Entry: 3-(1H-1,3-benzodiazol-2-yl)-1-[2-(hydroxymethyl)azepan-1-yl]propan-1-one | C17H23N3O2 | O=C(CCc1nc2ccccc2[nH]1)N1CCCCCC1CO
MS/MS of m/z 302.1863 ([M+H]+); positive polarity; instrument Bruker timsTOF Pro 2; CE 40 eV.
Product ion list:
mz,intensity,formula
284.176,9,C17H22N3O+
191.082,5,
173.072,100,C10H9N2O+
166.123,67,C10H16NO+
145.077,20,C9H9N2+
131.061,52,C8H7N2+
130.123,10,C7H16NO+
112.113,27,C7H14N+
95.086,2,C7H11+
CCS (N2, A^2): 175.1
